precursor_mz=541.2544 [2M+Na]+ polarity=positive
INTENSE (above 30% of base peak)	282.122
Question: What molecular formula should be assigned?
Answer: C14H17N3O2
Question: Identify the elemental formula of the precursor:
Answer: C28H34N6NaO4+
Question: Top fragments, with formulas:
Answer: 282.122 C14H17N3NaO2+
Question: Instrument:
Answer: Bruker timsTOF Pro 2
Question: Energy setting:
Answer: 20 eV
Question: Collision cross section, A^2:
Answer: 239.8
